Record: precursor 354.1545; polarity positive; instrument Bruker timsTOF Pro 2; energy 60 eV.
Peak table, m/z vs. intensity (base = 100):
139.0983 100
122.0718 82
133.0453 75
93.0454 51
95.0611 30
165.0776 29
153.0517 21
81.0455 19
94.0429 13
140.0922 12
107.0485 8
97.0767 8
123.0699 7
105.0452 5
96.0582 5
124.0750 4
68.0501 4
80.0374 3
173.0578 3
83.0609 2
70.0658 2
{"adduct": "[M+H]+", "formula": "C16H18F3N5O", "groups": "aniline nitrogen; urea; benzene ring; pyrimidine; trifluoromethyl", "smiles": "c1(N(C)C)ccnc(NC(=O)NCc2ccccc2CC(F)(F)F)n1"}
